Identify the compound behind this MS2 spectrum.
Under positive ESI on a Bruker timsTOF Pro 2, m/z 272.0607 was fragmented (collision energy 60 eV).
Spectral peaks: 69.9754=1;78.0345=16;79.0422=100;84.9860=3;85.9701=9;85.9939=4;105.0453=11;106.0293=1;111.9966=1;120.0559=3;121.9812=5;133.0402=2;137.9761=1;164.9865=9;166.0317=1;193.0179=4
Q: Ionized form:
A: [M+H]+
Q: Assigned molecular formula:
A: C12H9N5OS
Q: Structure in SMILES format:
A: N#Cc1c(NC(=O)c2ccncc2)nc2n1CCS2
Q: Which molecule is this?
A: N-{5-cyano-2H,3H-imidazo[2,1-b][1,3]thiazol-6-yl}pyridine-4-carboxamide
